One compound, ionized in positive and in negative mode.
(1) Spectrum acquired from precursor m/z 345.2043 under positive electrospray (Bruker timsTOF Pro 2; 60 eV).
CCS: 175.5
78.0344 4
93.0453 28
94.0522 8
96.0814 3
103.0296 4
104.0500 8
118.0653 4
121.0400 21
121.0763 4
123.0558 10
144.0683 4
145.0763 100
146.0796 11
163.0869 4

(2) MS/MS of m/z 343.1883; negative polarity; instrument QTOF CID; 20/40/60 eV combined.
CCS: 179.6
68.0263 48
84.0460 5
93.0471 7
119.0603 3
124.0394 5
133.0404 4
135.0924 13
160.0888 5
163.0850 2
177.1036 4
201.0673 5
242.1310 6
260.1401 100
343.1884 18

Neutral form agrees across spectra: 344.1970 from 345.2043 as [M+H]+; 344.1956 from 343.1883 as [M-H]-.
{"formula": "C17H24N6O2", "fragments": "from the [M+H]+ precursor, 145.0763 C9H9N2+; 123.0558 C6H7N2O+; 121.0400 C6H5N2O+; 104.0500 C7H6N+; 93.0453 C5H5N2+", "smiles": "CC(C)Nc1ncccc1C(=O)N1CCCC(O)(Cn2ccnn2)C1", "name": "1-{2-[(propan-2-yl)amino]pyridine-3-carbonyl}-3-[(1H-1,2,3-triazol-1-yl)methyl]piperidin-3-ol"}
